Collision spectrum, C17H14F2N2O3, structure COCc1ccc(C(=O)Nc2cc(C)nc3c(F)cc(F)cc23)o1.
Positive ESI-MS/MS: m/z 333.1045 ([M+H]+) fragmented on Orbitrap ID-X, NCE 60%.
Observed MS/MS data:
strong (>30%): 111.0441 139.0391 196.0571
medium (5-30%): 53.0386 55.0542 68.0256 83.0491
weak (<5%): 138.0551 154.0464 221.0525
